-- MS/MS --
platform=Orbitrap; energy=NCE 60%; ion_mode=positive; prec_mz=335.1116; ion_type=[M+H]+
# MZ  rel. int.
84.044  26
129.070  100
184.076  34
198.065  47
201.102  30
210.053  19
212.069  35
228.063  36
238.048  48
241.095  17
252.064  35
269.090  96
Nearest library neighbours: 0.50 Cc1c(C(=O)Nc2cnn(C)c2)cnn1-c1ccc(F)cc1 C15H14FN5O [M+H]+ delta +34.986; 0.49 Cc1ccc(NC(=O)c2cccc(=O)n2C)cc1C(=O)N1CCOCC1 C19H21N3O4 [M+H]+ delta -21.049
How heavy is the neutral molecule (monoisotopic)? 334.1041
Best-fit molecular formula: C16H13F3N4O
Which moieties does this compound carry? nitrile; benzene ring; pyrazole; trifluoromethyl
Any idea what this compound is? BQU57
What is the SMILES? Cc1nn(C)c2c1C(c1ccc(C(F)(F)F)cc1)C(C#N)=C(N)O2
